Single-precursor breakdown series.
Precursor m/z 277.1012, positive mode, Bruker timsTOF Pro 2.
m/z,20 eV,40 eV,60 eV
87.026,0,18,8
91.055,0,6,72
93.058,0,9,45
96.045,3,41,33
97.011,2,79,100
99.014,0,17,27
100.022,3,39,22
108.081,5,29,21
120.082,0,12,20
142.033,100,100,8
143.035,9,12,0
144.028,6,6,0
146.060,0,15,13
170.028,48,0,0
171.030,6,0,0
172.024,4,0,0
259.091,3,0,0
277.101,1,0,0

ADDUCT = [M+H]+
FRAGMENTS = 170.028 C7H8NO2S+; 146.060 C9H8NO+; 142.033 C6H8NOS+; 120.082 C8H10N+; 108.081 C7H10N+; 100.022 C4H6NS+; 99.014 C4H5NS+; 96.045 C5H6NO+
FORMULA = C14H16N2O2S
SMILES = Cc1ccc(NC(=O)CSCc2cc(C)on2)cc1
